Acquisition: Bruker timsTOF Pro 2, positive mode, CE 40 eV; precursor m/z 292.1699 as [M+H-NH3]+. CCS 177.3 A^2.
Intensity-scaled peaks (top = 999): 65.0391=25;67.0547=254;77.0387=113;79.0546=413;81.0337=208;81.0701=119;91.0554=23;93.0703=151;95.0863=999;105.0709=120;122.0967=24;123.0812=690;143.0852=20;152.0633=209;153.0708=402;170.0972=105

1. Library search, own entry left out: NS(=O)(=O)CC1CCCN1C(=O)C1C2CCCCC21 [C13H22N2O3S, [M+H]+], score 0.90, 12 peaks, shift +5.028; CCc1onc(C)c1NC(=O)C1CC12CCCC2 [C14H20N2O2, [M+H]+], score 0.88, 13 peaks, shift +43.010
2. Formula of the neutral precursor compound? C20H24N2O
3. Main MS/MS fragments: 153.0708 C12H9+, 123.0812 C8H11O+, 95.0863 C7H11+, 79.0546 C6H7+, 67.0547 C5H7+
4. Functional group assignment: amide; primary amine; benzene ring
5. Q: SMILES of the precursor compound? c1cccc2ccc(C(CN)NC(=O)C3C4CCCCC43)cc12
